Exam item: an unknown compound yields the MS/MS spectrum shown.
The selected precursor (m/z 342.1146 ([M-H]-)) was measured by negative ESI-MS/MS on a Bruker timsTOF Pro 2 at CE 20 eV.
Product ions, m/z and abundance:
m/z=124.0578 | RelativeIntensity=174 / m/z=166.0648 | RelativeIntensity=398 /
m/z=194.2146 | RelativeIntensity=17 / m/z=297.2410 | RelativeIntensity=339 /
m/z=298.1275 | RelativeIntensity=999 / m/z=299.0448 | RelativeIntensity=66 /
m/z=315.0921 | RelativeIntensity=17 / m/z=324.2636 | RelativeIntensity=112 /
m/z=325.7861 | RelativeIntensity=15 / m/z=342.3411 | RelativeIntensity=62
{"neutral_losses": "CO2 (carbon dioxide) to 298.1275", "formula": "C19H18FNO4", "smiles": "O=C(O)Cc1ccc(NC(=O)CC2OCCc3ccccc32)cc1F"}
